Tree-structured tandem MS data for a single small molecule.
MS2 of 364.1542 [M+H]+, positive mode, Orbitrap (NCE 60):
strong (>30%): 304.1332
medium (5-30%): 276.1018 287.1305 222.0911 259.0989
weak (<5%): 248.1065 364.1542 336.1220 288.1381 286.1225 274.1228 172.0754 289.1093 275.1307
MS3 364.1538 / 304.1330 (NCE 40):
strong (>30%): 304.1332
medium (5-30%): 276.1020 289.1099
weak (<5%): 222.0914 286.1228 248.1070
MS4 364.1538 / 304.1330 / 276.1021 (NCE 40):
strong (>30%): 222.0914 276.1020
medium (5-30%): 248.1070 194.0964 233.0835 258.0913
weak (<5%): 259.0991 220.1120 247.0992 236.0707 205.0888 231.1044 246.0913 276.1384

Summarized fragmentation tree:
C22H22NO4+, minus C2H4O2 gives C20H18NO2+, minus C2H4 gives C18H14NO2+
{"formula": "C22H21NO4", "smiles": "COC(=O)C(O)c1c(C)nc2ccccc2c1-c1ccc2c(c1)CCCO2", "name": "methyl 2-(4-(chroman-6-yl)-2-methylquinolin-3-yl)-2-hydroxyacetate"}
